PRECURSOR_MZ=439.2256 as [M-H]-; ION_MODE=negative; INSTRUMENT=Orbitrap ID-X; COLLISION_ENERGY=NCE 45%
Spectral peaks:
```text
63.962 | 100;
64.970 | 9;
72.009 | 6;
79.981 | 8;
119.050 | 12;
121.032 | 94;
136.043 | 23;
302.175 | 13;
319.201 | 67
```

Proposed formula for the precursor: C22H35N2O5S-. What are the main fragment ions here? 319.201 C18H27N2O3-; 302.175 C18H24NO3-; 136.043 C4H10NO2S-; 121.032 C4H9O2S-; 119.050 C8H7O-; 79.981 H2NO2S-; 64.970 HO2S-; 63.962 O2S-. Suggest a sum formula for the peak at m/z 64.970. HO2S-. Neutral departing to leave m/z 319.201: C4H8O2S. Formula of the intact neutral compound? C22H36N2O5S. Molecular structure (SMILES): CCCCS(=O)(=O)NC(Cc1ccc(OCCCCC2CCNCC2)cc1)C(=O)O. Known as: tirofiban.
